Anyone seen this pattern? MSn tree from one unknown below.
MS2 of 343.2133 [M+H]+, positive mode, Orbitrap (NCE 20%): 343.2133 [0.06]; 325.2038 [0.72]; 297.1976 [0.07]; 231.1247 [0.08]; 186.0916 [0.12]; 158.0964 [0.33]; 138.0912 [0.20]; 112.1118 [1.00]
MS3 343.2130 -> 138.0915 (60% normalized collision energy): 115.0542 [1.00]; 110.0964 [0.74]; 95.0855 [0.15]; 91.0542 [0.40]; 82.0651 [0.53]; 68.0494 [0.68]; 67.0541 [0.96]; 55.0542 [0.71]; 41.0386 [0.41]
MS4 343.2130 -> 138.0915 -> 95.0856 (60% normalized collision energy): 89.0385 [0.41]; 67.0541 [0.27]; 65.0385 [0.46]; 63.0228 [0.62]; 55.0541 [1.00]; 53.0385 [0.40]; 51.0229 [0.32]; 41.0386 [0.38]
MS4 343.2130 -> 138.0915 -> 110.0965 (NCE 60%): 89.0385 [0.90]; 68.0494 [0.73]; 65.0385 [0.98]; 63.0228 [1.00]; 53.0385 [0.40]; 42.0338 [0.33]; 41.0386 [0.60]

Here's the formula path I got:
C19H27N4O2+ -(C11H15N3O)-> C8H12NO+ -(CHNO)-> C7H11+
C19H27N4O2+ -(C11H15N3O)-> C8H12NO+ -(CO)-> C7H12N+
Which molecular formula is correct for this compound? C19H26N4O2. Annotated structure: Cc1ccc(-n2nnc(CC(=O)N3CCCC3C(C)(C)O)c2C)cc1.
